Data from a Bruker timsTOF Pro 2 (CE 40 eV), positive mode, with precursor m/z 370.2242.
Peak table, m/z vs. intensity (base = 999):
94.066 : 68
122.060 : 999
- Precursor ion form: [M+H]+
- Formula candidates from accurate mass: C20H27N5O2 (+1.2 ppm), C15H30F3N5S (-1.3 ppm), C17H28FN5O3 (-1.9 ppm), C17H31ClF3N3 (+2.9 ppm), C12H32ClN9S (-5.6 ppm); 34 CHNOPSFCl formulas within 10 ppm
- Empirical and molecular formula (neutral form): C20H27N5O2
- Which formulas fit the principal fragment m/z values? 122.060 C7H8NO+, 94.066 C6H8N+
- Output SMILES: COc1ccc(CN2CCCC(N(Cc3cncnc3)C(C)=O)CC2)cn1
